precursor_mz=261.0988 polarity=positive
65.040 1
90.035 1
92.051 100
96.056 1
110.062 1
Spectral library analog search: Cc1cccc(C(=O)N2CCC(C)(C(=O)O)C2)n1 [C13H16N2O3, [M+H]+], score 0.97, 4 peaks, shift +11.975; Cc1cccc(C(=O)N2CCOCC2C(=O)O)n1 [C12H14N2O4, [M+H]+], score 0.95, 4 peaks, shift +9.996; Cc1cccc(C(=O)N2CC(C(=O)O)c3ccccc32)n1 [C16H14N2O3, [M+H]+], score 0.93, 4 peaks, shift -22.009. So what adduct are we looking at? [M+H]+. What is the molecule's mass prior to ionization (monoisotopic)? 260.0909. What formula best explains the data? C12H12N4O3. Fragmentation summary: 92.051 C6H6N+. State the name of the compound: 2-[3-(6-methylpyridine-2-amido)-1H-pyrazol-1-yl]acetic acid. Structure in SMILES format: Cc1cccc(C(=O)Nc2ccn(CC(=O)O)n2)n1. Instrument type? Bruker timsTOF Pro 2. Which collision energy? 60 eV. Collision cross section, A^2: 159.1.
